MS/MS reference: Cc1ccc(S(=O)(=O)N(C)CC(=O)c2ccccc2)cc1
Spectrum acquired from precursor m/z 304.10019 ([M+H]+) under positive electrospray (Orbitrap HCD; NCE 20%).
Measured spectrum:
Minor: 117.05713 [C8H7N+], 91.05418 [C7H7+], 119.04910 [C8H7O+], 109.06471
Moderate: 149.08344 [C9H11NO+], 155.01594 [C7H7O2S+], 304.10007 [C16H18NO3S+]
Major: 132.08064 [C9H10N+], 148.07555 [C9H10NO+]
